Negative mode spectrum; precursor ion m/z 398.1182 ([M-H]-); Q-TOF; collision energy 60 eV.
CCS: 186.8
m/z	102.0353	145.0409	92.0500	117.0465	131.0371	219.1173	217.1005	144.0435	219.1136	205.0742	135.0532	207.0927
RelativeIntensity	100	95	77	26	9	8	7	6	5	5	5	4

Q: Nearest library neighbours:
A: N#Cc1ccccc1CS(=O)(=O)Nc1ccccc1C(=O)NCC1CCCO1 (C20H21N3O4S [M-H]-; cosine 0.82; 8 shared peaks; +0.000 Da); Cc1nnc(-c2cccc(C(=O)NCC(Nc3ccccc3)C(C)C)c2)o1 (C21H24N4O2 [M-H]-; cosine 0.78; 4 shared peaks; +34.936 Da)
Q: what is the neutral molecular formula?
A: C20H21N3O4S
Q: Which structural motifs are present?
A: amide, aniline nitrogen, nitrile, sulfonamide, benzene ring
Q: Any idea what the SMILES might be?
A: N#Cc1ccc(CS(=O)(=O)Nc2ccccc2C(=O)NCC2CCCO2)cc1
